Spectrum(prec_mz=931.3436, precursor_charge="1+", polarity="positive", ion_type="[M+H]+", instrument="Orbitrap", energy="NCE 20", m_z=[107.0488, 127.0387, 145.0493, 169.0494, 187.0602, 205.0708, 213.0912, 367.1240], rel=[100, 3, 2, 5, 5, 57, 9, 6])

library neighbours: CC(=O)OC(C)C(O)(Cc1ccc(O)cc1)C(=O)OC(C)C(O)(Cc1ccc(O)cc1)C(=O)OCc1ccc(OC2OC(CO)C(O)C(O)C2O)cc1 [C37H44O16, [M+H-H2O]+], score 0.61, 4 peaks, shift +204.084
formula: C42H58O23
fragments: 205.0708 C8H13O6+; 187.0602 C8H11O5+; 169.0494 C8H9O4+; 107.0488 C7H7O+
diagnostic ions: 107.0488 = hydroxybenzyl
class: Organic oxygen compounds / Organooxygen compounds
smiles: c1cc(COC(=O)CC(CC(C)C)(OC2OC(COC(C)=O)C(O)C(O)C2O)C(=O)OCc2ccc(OC3OC(CO)C(O)C(O)C3O)cc2)ccc1OC1OC(CO)C(O)C(O)C1O
name: Gymnoside III
